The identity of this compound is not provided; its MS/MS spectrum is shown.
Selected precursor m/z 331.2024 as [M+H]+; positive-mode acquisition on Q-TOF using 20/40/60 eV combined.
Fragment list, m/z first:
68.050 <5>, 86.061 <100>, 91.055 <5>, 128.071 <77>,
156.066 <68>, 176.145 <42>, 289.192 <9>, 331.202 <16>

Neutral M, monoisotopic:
330.1943
Fragment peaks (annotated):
289.192 C17H25N2O2+; 176.145 C12H18N+; 156.066 C7H10NO3+; 128.071 C6H10NO2+; 86.061 C4H8NO+
Annotation, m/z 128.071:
C6H10NO2+
What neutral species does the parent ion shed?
C2H2O (ketene) to 289.192
Which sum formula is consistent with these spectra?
C19H26N2O3
Propose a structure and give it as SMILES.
CC(=O)N1CC(O)CC1C(=O)N1CC(c2ccccc2)(C(C)C)C1
